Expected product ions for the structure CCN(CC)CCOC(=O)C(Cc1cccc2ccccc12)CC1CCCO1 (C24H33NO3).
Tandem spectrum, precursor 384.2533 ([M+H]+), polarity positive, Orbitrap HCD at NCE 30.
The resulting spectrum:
72.081 23 C4H10N+
85.065 127 C5H9O+
97.065 22 C6H9O+
100.112 999 C6H14N+
181.065 33 C13H9O+
249.128 131 C18H17O+
267.138 89 C18H19O2+
384.254 25 C24H34NO3+
